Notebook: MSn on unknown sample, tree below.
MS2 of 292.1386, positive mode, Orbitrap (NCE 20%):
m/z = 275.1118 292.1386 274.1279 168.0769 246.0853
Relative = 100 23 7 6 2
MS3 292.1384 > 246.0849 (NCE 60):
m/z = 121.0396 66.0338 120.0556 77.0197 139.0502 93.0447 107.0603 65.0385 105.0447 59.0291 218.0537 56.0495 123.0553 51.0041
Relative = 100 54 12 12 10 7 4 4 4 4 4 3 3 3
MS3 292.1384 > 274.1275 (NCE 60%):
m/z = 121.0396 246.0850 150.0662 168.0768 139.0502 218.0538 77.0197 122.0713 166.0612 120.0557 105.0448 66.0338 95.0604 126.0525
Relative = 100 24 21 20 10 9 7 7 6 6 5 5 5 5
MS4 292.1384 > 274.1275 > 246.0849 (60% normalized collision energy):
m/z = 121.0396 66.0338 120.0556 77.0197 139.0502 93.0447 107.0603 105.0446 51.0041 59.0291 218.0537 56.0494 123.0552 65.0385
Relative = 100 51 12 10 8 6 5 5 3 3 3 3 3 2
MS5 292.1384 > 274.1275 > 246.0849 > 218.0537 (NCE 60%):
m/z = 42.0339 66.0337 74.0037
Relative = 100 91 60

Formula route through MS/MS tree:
C11H17F3N5O+ -(CH6N2)-> C10H11F3N3O+
C11H17F3N5O+ -(H2O)-> C11H15F3N5+
adduct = [M+H]+
formula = C11H16F3N5O
smiles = NCCC(NC(=O)c1n[nH]c2c1CNCC2)C(F)(F)F
